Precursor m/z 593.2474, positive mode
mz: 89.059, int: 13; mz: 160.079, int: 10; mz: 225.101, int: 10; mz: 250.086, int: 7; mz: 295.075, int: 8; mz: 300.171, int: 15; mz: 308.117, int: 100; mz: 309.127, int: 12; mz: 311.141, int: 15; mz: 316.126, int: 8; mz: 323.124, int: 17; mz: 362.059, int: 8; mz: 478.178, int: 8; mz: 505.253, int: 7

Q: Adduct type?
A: [2M+Na]+
Q: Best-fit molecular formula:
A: C13H17F2N3O2
Q: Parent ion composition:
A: C26H34F4N6NaO4+
Q: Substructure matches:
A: amide
Q: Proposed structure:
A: Cc1noc(C2CN(C(=O)C3CCCC(F)(F)C3)C2)n1
Q: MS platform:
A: Bruker timsTOF Pro 2
Q: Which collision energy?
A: 40 eV
Q: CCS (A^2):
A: 233.1
